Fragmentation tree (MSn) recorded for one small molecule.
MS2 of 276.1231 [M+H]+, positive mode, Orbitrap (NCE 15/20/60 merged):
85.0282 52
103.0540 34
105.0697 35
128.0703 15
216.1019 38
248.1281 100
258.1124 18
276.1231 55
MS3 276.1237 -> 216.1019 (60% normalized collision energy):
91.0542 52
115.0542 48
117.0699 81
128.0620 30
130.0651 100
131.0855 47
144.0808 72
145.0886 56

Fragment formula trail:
C15H18NO4+ -(C2H4O2)-> C13H14NO2+
Elemental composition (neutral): C15H17NO4. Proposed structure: O=C(O)CC1CN(C(=O)C2Cc3ccccc32)CCO1.
